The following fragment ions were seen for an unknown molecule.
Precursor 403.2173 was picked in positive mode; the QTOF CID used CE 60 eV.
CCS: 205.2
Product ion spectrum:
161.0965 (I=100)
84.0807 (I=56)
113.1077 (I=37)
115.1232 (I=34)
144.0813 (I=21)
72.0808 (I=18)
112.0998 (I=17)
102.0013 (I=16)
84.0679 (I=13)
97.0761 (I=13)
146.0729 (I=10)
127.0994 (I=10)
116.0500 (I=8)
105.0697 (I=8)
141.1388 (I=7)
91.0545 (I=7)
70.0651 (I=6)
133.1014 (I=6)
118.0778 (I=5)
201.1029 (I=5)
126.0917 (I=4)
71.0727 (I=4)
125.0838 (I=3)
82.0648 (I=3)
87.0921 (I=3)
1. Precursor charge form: [M+H]+
2. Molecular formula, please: C21H30N4O2S
3. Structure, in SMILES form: CC(C)(C)c1ccc(-c2nnc(SC(C)C(=O)N3CCN(CC)CC3)o2)cc1
